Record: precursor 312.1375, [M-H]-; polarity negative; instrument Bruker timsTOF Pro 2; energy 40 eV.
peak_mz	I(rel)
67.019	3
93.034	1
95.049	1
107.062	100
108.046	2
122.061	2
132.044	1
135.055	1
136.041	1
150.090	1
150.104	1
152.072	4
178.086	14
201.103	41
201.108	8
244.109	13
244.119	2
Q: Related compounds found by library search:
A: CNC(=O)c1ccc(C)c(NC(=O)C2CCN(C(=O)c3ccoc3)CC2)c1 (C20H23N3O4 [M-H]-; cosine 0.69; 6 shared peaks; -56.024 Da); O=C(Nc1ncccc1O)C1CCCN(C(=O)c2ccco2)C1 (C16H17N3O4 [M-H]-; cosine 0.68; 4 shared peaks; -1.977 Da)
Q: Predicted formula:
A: C17H19N3O3
Q: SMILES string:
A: Cc1cc(NC(=O)C2CCCCN2C(=O)c2ccco2)ccn1
